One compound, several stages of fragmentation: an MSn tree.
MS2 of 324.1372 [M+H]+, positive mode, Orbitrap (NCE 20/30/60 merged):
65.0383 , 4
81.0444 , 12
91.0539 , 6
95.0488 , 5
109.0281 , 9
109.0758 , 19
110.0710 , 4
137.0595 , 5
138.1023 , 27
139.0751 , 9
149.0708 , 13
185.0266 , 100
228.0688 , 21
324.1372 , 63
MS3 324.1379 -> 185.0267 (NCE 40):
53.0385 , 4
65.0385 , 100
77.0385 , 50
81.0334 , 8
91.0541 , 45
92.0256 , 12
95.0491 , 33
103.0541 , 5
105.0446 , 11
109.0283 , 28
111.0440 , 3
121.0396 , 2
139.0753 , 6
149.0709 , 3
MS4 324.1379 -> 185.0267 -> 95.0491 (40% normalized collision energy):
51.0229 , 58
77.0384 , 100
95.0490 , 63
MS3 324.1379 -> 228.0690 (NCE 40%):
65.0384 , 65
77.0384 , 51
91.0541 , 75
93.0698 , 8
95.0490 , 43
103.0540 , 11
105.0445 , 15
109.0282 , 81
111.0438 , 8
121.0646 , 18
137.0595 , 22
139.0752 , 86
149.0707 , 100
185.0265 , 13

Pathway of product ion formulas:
C15H22N3O3S+ -(C7H13N3)-> C8H9O3S+ -(C2H2O2S)-> C6H7O+
C15H22N3O3S+ -(C5H8N2)-> C10H14NO3S+
{"formula": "C15H21N3O3S", "smiles": "n1cc(CN(C)S(=O)(=O)c2ccc(OCC)cc2)cn1CC", "name": "4-ethoxy-N-[(1-ethyl-1H-pyrazol-4-yl)methyl]-N-methylbenzenesulfonamide"}
